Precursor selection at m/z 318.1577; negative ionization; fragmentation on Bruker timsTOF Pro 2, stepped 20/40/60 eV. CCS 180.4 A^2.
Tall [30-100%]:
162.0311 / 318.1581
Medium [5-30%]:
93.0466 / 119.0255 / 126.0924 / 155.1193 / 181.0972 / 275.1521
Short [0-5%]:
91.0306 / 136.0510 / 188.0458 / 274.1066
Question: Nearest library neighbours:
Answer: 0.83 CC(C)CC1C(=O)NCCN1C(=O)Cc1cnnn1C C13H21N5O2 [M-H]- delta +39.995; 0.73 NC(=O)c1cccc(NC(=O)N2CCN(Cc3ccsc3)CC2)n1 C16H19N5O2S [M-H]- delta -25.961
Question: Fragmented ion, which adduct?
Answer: [M-H]-
Question: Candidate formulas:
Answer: C15H21N5O3 (+1.7 ppm), C12H22FN5O4 (-1.9 ppm), C9H23F2N5O5 (-5.5 ppm), C14H25NO7 (+5.9 ppm), C13H18FN9 (-6.1 ppm); 20 CHNOPSFCl formulas within 10 ppm
Question: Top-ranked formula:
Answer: C15H21N5O3
Question: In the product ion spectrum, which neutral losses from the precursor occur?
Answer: CHNO (isocyanic acid) to 275.1521
Question: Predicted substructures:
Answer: amide; lactam; urea; pyridine; piperazine
Question: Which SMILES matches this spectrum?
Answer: CC(C)CC1C(=O)NCCN1C(=O)Nc1cccc(C(N)=O)n1
Question: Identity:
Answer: N-(6-carbamoylpyridin-2-yl)-2-(2-methylpropyl)-3-oxopiperazine-1-carboxamide
